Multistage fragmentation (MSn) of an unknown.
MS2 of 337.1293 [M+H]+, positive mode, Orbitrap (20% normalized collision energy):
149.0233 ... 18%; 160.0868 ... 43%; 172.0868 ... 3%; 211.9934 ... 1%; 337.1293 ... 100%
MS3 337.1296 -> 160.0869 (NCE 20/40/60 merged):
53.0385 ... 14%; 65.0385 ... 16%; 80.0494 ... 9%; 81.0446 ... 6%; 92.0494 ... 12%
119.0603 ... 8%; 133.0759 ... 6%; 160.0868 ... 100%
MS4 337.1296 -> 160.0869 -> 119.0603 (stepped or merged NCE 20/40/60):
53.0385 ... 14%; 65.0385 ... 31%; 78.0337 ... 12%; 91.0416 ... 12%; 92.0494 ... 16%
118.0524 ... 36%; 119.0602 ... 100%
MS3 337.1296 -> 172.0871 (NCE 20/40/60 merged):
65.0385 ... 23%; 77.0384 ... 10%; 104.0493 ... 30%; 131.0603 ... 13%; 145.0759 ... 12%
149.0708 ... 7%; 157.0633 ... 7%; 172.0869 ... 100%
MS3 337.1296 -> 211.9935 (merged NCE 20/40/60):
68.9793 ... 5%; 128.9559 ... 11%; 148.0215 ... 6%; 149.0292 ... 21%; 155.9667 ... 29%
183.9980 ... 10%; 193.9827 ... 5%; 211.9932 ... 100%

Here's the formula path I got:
C18H17N4O3+ -(C9H7NO3)-> C9H10N3+ -(C2H3N)-> C7H7N2+
C18H17N4O3+ -(C8H7NO3)-> C10H10N3+
Q: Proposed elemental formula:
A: C18H16N4O3
Q: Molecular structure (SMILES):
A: Cc1cc2ncc3c(n2n1)CCN(C(=O)c1ccc2c(c1)OCO2)C3
